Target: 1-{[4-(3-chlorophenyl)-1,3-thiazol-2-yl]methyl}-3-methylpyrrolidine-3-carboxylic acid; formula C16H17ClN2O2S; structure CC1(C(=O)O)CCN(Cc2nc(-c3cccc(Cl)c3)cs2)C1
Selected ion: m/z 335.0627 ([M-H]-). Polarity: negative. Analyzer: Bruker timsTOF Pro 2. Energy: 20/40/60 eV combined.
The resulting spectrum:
m/e | INTENSITY (%)
158.006 | 4
166.973 | 29
193.984 | 79
335.063 | 100
Ion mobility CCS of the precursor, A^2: 190.5
